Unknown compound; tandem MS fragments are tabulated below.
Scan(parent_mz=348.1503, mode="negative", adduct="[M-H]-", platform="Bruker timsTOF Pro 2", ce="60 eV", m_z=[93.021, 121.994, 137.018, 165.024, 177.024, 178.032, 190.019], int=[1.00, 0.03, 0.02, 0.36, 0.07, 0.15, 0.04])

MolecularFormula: C16H23N5O2S. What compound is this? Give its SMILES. Cc1nc(-c2nnc[nH]2)sc1C(=O)NCCOC1CCCCC1C. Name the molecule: 4-methyl-N-{2-[(2-methylcyclohexyl)oxy]ethyl}-2-(4H-1,2,4-triazol-3-yl)-1,3-thiazole-5-carboxamide.
